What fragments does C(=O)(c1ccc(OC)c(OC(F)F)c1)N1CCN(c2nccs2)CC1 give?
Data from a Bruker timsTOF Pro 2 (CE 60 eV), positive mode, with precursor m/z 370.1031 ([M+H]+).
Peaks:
high, 30-100%: [201.037 151.040 [C8H7O3+] 110.017 95.029 77.039 [C6H5+] 123.045 [C7H7O2+]]
mid, 5-30%: [95.049 [C6H7O+] 173.042 97.045 92.026]
Collision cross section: 179.7
